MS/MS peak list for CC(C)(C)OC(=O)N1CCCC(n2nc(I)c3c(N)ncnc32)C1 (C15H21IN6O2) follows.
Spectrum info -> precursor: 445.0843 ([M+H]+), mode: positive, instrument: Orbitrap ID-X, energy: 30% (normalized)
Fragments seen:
> 30 %: m/z 84.0804 [C5H10N+], 261.9583 [C5H5IN5+], 345.0314 [C10H14IN6+], 389.0217 [C11H14IN6O2+]
5–30 %: m/z 128.0702 [C6H10NO2+], 445.0841 [C15H22IN6O2+]
